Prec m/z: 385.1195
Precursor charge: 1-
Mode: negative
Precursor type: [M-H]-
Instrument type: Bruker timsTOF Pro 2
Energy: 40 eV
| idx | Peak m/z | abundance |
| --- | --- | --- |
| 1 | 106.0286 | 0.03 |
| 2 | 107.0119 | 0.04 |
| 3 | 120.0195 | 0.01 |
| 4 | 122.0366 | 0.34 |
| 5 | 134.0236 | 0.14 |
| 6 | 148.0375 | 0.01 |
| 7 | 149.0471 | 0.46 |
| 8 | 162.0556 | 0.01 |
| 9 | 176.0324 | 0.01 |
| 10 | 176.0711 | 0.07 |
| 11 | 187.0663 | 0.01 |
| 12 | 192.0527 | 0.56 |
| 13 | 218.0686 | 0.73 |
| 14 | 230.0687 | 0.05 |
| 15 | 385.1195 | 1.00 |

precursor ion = C18H18ClN6O2-
fragments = 230.0687 C10H8N5O2-, 218.0686 C9H8N5O2-, 192.0527 C7H6N5O2-, 149.0471 C6H5N4O-, 106.0286 C6H4NO-
formula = C18H19ClN6O2
groups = amide; tertiary amine; benzene ring; pyrrolidine; pyrazole; pyrimidine; aryl chloride
smiles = CN1CCC(NC(=O)c2nn(C)c3c(=O)[nH]cnc23)C1c1ccc(Cl)cc1
